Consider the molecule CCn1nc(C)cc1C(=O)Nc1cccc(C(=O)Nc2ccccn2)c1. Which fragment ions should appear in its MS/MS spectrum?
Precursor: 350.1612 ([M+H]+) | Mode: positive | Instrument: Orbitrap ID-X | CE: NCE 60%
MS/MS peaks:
# MZ,RelativeIntensity [%],ion
137.0709,100,C7H9N2O+
96.0443,51,
173.0712,33,
146.0237,21,C8H4NO2+
127.0502,19,
144.0808,17,
143.0730,16,
78.0338,12,C5H4N+
209.0825,11,C12H9N4+
145.0648,7,
109.0396,7,C5H5N2O+
256.1084,6,C14H14N3O2+
51.0229,4,
136.0393,4,
200.0820,4,C11H10N3O+
237.1139,3,
117.0699,3,
146.0601,2,
90.0338,2,C6H4N+
160.0631,2,
